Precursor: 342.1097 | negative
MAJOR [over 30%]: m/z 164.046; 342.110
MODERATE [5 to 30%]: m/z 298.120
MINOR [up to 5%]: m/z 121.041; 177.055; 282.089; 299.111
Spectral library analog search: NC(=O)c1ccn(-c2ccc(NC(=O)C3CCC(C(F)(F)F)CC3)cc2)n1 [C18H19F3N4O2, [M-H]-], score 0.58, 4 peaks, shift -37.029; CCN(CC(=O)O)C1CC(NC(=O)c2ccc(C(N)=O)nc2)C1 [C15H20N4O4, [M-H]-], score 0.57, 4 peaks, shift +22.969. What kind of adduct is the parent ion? [M-H]-. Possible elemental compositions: C17H17N3O5 (+0.5 ppm), C12H23FNO7P (-7.7 ppm), C11H15F2N9S (+8.9 ppm), C9H20Cl2FN9 (-9.6 ppm); 71 CHNOPSFCl formulas within 10 ppm. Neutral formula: C17H17N3O5. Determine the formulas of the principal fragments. 298.120 C16H16N3O3-; 282.089 C15H12N3O3-; 164.046 C7H6N3O2-. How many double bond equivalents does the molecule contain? 11. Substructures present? carboxylic acid, amide, methoxy, benzene ring, pyridine. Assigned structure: COc1ccc(C(CC(=O)O)NC(=O)c2ccc(C(N)=O)cn2)cc1. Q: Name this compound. 3-[(5-carbamoylpyridin-2-yl)formamido]-3-(4-methoxyphenyl)propanoic acid. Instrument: Bruker timsTOF Pro 2. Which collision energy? 20 eV. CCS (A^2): 193.2.
